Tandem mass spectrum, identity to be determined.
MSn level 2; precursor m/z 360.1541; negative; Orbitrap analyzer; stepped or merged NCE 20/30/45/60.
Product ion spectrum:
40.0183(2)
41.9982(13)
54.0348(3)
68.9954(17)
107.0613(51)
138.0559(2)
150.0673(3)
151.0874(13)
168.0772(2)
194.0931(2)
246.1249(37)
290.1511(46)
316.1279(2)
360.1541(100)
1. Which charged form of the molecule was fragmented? [M-H]-
2. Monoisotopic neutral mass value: 361.1613
3. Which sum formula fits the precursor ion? C16H21F3N3O3-
4. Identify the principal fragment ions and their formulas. 290.1511 C15H20N3O3-, 246.1249 C13H16N3O2-, 107.0613 C6H7N2-
5. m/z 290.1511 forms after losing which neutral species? CHF3
6. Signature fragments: 41.9982 = cyanate
7. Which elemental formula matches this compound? C16H22F3N3O3
8. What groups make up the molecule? amide, alcohol, pyrazole, trifluoromethyl
9. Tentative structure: CC1Cc2c(C(=O)NC3CCC(O)(C(F)(F)F)CC3)n[nH]c2C(C)O1
